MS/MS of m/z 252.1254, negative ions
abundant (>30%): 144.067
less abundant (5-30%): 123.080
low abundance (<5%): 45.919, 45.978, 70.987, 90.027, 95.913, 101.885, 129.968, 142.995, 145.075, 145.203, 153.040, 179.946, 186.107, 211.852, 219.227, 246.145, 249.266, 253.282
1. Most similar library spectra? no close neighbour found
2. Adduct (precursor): [M-H]-
3. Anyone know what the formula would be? C13H19NO4
4. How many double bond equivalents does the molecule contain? 5
5. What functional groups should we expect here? carboxylic acid, amide
6. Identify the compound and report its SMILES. O=C(NC1(C(=O)O)CCOCC1)C1CC=CCC1
7. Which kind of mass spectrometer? Bruker timsTOF Pro 2
8. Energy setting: 60 eV
9. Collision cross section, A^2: 162.8
